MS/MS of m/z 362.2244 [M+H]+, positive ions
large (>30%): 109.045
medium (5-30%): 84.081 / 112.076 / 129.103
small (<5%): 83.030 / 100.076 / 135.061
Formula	C20H28FN3O2
Diagnostic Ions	109.045 = fluorobenzyl, 84.081 = tetrahydropyridinium (piperidine type)
Name	1-(2-{[cyclobutyl(4-fluorophenyl)methyl]amino}propanoyl)piperidine-3-carboxamide
Smiles	CC(NC(c1ccc(F)cc1)C1CCC1)C(=O)N1CCCC(C(N)=O)C1
Instrument	Bruker timsTOF Pro 2
Collision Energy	60 eV
Ccs	185.2
